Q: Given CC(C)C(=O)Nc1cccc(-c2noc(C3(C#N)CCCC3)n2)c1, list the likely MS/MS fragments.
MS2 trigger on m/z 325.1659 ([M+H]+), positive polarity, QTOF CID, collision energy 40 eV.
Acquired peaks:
ions:
- {m_z: 65.040, y: 7, ann: "C5H5+"}
- {m_z: 67.055, y: 30, ann: "C5H7+"}
- {m_z: 93.057, y: 10, ann: "C6H7N+"}
- {m_z: 94.066, y: 76, ann: "C6H8N+"}
- {m_z: 117.046, y: 13, ann: "C7H5N2+"}
- {m_z: 133.065, y: 10, ann: "C9H9O+"}
- {m_z: 134.072, y: 100, ann: "C7H8N3+"}
- {m_z: 144.055, y: 10, ann: "C8H6N3+"}
- {m_z: 160.051, y: 32, ann: "C8H6N3O+"}
- {m_z: 204.113, y: 8}
- {m_z: 213.077, y: 14, ann: "C11H9N4O+"}
- {m_z: 255.128, y: 8, ann: "C14H15N4O+"}
CCS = 189.4
